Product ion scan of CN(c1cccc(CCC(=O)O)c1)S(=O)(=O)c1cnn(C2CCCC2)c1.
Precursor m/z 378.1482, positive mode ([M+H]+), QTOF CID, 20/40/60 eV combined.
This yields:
161.084:100[C10H11NO+] 160.076:37[C10H10NO+] 132.081:13[C9H10N+] 378.149:8[C18H24N3O4S+] 360.138:7[C18H22N3O3S+] 199.054:6 130.992:3[C3H3N2O2S+] 133.065:3[C9H9O+] 176.071:3[C10H10NO2+] 116.063:3[C9H8+]
CCS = 183.4
